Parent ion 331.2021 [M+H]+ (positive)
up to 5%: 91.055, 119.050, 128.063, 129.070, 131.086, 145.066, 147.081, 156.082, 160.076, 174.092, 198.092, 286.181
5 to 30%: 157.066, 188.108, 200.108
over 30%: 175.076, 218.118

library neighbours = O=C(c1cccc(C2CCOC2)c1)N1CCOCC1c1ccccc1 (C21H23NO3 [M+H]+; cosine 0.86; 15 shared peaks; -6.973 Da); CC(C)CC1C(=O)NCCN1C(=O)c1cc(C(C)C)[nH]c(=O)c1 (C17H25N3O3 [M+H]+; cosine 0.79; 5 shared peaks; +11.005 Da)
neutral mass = 330.1943
formula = C19H26N2O3
fragments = 218.118 C13H16NO2+; 200.108 C13H14NO+; 188.108 C12H14NO+; 175.076 C11H11O2+; 157.066 C11H9O+
groups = amide, lactam, benzene ring, piperazine
smiles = CC(C)CC1C(=O)NCCN1C(=O)c1cccc(C2CCOC2)c1
instrument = Bruker timsTOF Pro 2
collision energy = 40 eV
ccs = 177.7
